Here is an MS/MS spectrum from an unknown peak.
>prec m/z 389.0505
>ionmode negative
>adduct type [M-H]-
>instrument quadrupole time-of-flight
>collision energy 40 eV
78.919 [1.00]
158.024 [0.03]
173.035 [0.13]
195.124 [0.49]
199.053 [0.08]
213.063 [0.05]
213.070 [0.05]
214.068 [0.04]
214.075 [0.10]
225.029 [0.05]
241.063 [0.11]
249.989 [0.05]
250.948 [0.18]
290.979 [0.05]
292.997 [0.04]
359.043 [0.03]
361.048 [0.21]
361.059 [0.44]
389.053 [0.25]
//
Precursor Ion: C18H18BrN2O3-
Formula: C18H19BrN2O3
Smiles: O=C1COc2cc(C(=O)N3CC(C4CC4)C3C3CC3)c(Br)cc2N1
